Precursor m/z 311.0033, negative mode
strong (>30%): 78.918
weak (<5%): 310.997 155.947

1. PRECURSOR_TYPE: [M-H]-
2. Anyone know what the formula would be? C12H13BrN2O3
3. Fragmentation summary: 78.918 Br-
4. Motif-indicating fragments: 78.918 = bromide
5. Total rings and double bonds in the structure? 7
6. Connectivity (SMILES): CC1(C(=O)O)CCN(C(=O)c2ccncc2Br)C1
7. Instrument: Bruker timsTOF Pro 2
8. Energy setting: 40 eV
9. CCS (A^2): 234.1
